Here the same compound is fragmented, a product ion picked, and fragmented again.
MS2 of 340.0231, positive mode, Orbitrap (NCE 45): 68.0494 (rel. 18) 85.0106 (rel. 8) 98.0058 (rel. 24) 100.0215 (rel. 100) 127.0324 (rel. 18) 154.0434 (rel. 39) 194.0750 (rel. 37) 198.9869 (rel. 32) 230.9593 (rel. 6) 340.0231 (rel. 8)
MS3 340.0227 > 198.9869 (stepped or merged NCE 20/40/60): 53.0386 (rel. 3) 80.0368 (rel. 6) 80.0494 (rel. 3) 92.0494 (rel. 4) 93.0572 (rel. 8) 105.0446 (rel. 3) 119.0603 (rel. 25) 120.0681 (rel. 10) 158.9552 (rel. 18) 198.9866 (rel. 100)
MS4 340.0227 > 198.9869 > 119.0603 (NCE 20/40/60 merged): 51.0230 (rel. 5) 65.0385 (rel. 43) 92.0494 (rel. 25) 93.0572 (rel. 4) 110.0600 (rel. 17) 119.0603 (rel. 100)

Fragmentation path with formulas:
C12H15BrN5S+ -(C5H7N3S)-> C7H8BrN2+ -(BrH)-> C7H7N2+
- Ion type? [M+H]+
- Which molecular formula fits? C12H14BrN5S
- Structure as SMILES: Brc1cnn(CC2CN(c3nc(C4CC4)ns3)C2)c1
